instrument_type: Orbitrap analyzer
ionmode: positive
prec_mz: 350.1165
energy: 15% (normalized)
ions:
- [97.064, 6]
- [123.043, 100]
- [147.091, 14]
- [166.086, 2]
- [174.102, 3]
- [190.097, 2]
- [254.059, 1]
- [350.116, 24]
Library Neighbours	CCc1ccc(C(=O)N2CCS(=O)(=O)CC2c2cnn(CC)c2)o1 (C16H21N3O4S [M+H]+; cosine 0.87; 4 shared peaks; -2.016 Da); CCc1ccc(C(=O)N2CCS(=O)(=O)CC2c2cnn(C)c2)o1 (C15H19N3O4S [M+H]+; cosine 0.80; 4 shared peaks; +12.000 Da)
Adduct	[M+H]+
Formula	C16H19N3O4S
Fragments	147.091 C9H11N2+, 123.043 C7H7O2+, 97.064 C6H9O+
Smiles	Cc1cc(C(=O)NCCN2c3ccccc3N(C)S2(=O)=O)c(C)o1
